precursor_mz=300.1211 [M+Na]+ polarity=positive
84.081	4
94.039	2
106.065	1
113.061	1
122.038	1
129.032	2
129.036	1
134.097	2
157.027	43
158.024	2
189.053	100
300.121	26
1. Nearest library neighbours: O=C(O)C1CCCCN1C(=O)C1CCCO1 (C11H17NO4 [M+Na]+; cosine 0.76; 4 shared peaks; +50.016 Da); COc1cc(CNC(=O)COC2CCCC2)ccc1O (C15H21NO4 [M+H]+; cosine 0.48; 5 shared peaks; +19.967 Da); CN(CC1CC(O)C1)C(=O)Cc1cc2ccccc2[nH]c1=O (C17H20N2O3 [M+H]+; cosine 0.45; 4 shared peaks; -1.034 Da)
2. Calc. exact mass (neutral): 277.1314
3. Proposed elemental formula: C15H19NO4
4. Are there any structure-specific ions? 84.081 = tetrahydropyridinium (piperidine type)
5. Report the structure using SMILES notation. COC(C(=O)N1CCCCC1C(=O)O)c1ccccc1
6. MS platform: Bruker timsTOF Pro 2
7. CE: 20/40/60 eV combined
8. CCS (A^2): 171.9
